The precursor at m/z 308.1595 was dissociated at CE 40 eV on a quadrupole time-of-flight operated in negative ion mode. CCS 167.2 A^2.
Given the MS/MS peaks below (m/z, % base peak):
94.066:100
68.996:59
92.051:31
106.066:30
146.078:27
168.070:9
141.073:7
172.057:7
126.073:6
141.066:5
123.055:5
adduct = [M-H]-
formula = C13H22F3N3O2
fragments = 146.078 C7H10F2N-; 141.066 C4H8F3N2-; 126.073 C7H9FN-; 123.055 C6H7N2O-; 106.066 C7H8N-; 94.066 C6H8N-; 68.996 CF3-
smiles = CC(NC(=O)NC(C1CCCC1)C(F)(F)F)C(=O)N(C)C
name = (2S)-2-{[(1-cyclopentyl-2,2,2-trifluoroethyl)carbamoyl]amino}-N,N-dimethylpropanamide
